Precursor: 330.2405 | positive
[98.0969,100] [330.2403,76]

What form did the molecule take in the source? [M+H]+. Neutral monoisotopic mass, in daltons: 329.2328. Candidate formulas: C17H27N7 (+1.3 ppm), C14H31N7S (-8.9 ppm), C17H32FN3S (+9.5 ppm); 10 CHNOPSFCl formulas within 10 ppm. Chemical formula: C17H27N7. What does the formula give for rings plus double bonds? 8. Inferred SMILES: C1CN(C2CCN(C)CC2)C(C)CN1c1ccc2nc(C)nn2n1. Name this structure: 2-methyl-4-{2-methyl-[1,2,4]triazolo[1,5-b]pyridazin-6-yl}-1-(1-methylpiperidin-4-yl)piperazine. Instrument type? Bruker timsTOF Pro 2. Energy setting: 20 eV. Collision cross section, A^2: 254.9.
